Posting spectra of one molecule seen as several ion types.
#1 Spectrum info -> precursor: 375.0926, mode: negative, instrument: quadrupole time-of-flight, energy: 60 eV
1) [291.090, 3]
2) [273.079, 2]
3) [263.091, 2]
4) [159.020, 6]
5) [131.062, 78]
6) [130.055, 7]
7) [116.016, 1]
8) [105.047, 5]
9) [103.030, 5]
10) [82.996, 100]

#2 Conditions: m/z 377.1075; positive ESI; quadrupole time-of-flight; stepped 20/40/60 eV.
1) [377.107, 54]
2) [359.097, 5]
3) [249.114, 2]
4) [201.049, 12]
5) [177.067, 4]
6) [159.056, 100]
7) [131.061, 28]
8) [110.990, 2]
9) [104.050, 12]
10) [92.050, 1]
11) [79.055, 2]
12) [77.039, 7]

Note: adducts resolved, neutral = 376.0999 from 375.0926 as [M-H]-; 376.1002 from 377.1075 as [M+H]+.
Assigned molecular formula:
C20H16N4O2S
Key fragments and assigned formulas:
from the [M-H]- precursor, 159.020 C8H3N2O2-; 131.062 C8H7N2-; 130.055 C8H6N2-; 103.030 C6H3N2-; 82.996 C4H3S-
Which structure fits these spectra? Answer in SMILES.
c1c(NC(=O)c2cn3ccc(C)cc3n2)cccc1NC(=O)c1cccs1
